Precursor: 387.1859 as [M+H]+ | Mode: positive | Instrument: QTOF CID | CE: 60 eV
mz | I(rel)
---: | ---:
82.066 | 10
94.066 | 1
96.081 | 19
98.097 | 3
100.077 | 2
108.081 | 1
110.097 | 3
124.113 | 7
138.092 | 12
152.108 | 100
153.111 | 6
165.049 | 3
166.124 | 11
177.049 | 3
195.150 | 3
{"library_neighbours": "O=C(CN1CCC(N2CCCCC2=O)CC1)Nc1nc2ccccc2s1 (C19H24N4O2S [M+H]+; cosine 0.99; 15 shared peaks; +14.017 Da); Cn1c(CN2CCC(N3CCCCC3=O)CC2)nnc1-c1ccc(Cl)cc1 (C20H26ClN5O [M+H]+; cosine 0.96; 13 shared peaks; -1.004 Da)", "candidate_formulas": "C20H26N4O2S (+2.5 ppm), C10H24F2N10O2S (+3.6 ppm), C15H27ClN8S (+4.7 ppm), C19H30O6S (+6.0 ppm); 93 CHNOPSFCl formulas within 10 ppm", "formula": "C20H26N4O2S", "precursor_ion": "C20H27N4O2S+", "fragments": "152.108 C9H14NO+; 138.092 C8H12NO+; 96.081 C6H10N+", "groups": "amide, lactam, tertiary amine, benzene ring, piperidine, thiazole", "smiles": "Cc1ccc2nc(NC(=O)CN3CCC(N4CCCCC4=O)CC3)sc2c1"}
